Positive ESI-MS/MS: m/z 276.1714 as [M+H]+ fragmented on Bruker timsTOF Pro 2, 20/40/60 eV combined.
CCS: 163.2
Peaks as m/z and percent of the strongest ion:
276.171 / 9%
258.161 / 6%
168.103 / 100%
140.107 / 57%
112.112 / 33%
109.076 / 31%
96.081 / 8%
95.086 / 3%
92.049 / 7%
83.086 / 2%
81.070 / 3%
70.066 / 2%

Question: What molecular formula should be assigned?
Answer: C15H21N3O2
Question: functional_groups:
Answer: amide, lactam, pyridine
Question: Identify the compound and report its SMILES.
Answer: Cc1cccc(NC(=O)CN2CCCCCCC2=O)n1
